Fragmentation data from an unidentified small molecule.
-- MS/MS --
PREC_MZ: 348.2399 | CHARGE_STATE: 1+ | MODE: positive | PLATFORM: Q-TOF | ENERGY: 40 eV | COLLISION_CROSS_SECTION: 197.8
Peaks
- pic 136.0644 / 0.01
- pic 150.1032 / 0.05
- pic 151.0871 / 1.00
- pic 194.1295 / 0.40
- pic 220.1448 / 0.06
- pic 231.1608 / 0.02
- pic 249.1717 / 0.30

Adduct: [M+H]+
Neutral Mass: 347.2321
Fragments: 249.1717 C13H21N4O+; 194.1295 C10H16N3O+; 151.0871 C8H11N2O+
Formula: C18H29N5O2
Groups: amide; tertiary amine; piperazine; pyrrolidine; pyrazole
Smiles: CC(C)c1cc(C(=O)N2CCN(CC(=O)N3CCCC3)CC2)nn1C
